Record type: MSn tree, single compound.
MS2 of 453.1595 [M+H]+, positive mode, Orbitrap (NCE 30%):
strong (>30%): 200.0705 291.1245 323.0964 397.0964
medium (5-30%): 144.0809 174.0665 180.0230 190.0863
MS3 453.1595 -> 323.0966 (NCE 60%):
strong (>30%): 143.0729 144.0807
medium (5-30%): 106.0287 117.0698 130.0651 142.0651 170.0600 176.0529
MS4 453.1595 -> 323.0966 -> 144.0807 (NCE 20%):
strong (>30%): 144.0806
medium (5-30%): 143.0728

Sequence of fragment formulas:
C23H25N4O4S+ -(C6H10O3)-> C17H15N4OS+ -(C7H5N3OS)-> C10H10N+
Q: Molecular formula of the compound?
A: C23H24N4O4S
Q: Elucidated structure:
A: CC(C)(C)OC(=O)CN1C(=O)C(Sc2nnc(-c3ccncc3)o2)CCc2ccccc21
